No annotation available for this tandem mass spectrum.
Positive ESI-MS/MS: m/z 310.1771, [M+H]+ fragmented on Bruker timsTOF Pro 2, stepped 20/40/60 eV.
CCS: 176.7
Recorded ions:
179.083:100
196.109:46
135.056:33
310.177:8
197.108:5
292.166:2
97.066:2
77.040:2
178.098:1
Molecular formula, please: C15H23N3O4. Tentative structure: CC1Cc2c(C(=O)NC3(CO)CCOCC3)n[nH]c2C(C)O1. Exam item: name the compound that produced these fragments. rac-(5R,7S)-N-[4-(hydroxymethyl)oxan-4-yl]-5,7-dimethyl-1H,4H,5H,7H-pyrano[3,4-c]pyrazole-3-carboxamide.
